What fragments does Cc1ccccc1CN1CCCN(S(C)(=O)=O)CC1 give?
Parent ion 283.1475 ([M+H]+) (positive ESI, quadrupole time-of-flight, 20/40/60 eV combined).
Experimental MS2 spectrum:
| m/z | rel. int. | ion |
|---|---|---|
| 77.039 | 101 | C6H5+ |
| 79.055 | 79 | C6H7+ |
| 98.085 | 40 | C5H10N2+ |
| 103.055 | 85 | C8H7+ |
| 105.071 | 999 | C8H9+ |
| 177.070 | 34 |  |
| 283.148 | 453 | C14H23N2O2S+ |
